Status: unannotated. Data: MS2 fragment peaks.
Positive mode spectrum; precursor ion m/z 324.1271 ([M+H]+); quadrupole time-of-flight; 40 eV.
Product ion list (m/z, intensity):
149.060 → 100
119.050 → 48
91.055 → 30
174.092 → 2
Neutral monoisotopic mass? 323.1191. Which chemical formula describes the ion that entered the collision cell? C16H22NO4S+. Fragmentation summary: 149.060 C9H9O2+, 119.050 C8H7O+, 91.055 C7H7+. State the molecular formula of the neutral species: C16H21NO4S. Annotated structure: O=S1(=O)CCC(N(Cc2ccccc2C(=O)OC)C2CC2)C1. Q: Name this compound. methyl 2-{[cyclopropyl(1,1-dioxo-1lambda6-thiolan-3-yl)amino]methyl}benzoate.
